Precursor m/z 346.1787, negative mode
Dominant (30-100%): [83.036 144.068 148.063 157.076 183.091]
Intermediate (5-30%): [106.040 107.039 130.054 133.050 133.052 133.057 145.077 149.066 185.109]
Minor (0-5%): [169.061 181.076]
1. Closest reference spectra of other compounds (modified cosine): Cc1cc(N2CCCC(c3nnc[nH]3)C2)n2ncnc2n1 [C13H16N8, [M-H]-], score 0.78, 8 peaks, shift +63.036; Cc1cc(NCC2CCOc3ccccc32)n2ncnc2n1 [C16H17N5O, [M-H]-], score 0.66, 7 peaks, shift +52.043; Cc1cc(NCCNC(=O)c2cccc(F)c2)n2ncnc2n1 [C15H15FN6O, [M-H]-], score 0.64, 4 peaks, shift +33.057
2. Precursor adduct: [M-H]-
3. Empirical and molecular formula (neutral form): C19H21N7
4. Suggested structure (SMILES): N1(c2cc(C)nc3ncnn23)CCCC(c2nc3cc(C)ccc3[nH]2)C1
5. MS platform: Bruker timsTOF Pro 2
6. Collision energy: 60 eV
7. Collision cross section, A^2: 184.7
